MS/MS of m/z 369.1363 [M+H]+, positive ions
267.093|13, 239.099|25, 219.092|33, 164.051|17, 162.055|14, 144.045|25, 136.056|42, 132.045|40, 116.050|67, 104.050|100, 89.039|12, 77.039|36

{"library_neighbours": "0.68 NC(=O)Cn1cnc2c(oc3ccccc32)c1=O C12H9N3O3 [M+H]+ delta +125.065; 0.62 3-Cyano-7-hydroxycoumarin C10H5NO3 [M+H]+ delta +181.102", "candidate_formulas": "C19H17FN4O3 (+1.5 ppm), C15H26Cl2F4O (-1.8 ppm), C16H22Cl2N6 (+2.0 ppm); 105 CHNOPSFCl formulas within 10 ppm", "formula": "C19H17FN4O3", "precursor_ion": "C19H18FN4O3+", "smiles": "CCOC(=O)CN(C(=O)c1cn(-c2ccccc2)nn1)c1ccccc1F", "instrument": "Bruker timsTOF Pro 2", "collision_energy": "40 eV", "ccs": "187.3"}
